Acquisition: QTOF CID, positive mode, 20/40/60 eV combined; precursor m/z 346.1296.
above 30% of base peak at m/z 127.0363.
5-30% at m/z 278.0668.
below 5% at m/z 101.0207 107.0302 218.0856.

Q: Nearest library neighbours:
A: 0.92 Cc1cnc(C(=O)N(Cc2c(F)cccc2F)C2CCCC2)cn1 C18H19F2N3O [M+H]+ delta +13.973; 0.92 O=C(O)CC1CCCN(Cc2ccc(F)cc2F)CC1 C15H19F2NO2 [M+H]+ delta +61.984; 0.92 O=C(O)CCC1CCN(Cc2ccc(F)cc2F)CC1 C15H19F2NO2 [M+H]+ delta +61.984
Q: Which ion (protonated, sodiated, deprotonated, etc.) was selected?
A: [M+H]+
Q: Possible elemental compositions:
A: C13H22F3NO4S (+0.5 ppm), C9H21FN5O6P (+2.8 ppm), C16H21F2NO3S (+3.8 ppm); 62 CHNOPSFCl formulas within 10 ppm
Q: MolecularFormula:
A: C16H21F2NO3S
Q: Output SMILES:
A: CC(C(=O)N(Cc1c(F)cccc1F)C1CCCC1)S(C)(=O)=O
